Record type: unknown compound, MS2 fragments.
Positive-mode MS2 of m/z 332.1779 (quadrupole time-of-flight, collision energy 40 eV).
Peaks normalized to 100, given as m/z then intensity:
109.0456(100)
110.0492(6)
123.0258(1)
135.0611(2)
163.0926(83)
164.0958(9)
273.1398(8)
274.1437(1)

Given [M+H]+, one obtains M = 332.1779 - 1.0073 = 331.1706 Da.
Taking C18H22FN3O2 from the 36 candidates at 10 ppm (+3.1 ppm error, RDBE 9).
Candidate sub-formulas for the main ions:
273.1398 C16H18FN2O+, loss of C2H5NO
163.0926 C11H12F+, loss of C7H11N3O2
109.0456 C7H6F+, loss of C11H17N3O2; fluorobenzyl
Structural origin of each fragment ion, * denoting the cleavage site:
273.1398 *C(C)(C)c1noc(C2(c3ccc(F)cc3)CCCC2)n1
163.0926 *C1(c2ccc(F)cc2)CCCC1
Match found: C18H22FN3O2 / CC(=O)NC(C)(C)c1noc(C2(c3ccc(F)cc3)CCCC2)n1
